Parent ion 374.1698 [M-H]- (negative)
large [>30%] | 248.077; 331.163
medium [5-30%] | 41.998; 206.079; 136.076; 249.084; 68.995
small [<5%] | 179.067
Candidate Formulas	C17H24F3N3O3 (+0.3 ppm), C21H27FNO2P (+2.0 ppm), C14H31ClFN3O3S (+3.2 ppm), C25H26ClN (+4.5 ppm); 36 CHNOPSFCl formulas within 5 ppm
Formula	C17H24F3N3O3
Fragments	331.163 C16H22F3N2O2-, 41.998 CNO-
Diagnostic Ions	41.998 = cyanate
Smiles	O=C(NC1(C(F)(F)F)NC(=O)N(C2CCCCC2)C1=O)C1CCCCC1
Instrument	Orbitrap ID-X
Collision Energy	NCE 30
